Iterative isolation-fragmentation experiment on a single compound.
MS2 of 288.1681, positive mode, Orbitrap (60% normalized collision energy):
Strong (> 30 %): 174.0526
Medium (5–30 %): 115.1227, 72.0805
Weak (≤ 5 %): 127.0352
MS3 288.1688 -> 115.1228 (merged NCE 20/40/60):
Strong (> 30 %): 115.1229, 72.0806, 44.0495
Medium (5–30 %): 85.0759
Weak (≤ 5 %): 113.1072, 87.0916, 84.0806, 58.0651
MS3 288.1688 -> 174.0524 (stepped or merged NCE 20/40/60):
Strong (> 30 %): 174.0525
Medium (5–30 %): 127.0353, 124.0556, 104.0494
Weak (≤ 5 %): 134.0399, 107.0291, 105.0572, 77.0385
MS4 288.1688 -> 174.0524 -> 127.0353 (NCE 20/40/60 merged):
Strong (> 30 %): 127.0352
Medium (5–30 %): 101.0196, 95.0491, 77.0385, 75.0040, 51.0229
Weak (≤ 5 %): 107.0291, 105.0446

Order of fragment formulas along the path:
C14H21F3N3+ -(C8H6F3N)-> C6H15N2+
C14H21F3N3+ -(C6H14N2)-> C8H7F3N+ -(CH2FN)-> C7H5F2+
Question: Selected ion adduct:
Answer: [M+H]+
Question: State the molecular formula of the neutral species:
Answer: C14H20F3N3
Question: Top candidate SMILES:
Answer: C1CN(CC)CCN1Cc1ccc(N)cc1C(F)(F)F
